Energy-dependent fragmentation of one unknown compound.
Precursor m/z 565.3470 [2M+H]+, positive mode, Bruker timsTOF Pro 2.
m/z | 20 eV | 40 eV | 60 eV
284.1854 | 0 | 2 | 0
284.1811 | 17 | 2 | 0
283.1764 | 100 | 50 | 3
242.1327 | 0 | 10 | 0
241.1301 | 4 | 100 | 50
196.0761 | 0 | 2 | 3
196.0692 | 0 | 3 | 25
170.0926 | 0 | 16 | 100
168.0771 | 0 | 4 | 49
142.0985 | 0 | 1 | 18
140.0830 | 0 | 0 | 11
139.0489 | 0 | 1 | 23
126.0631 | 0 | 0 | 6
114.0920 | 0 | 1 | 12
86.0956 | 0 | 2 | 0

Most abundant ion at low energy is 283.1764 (C13H23N4O3+); at high energy it is 170.0926 (C7H12N3O2+).
FORMULA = C13H22N4O3
SMILES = CCN(C(=O)N1CCN2C(=O)C(=O)NCC2C1)C(C)C
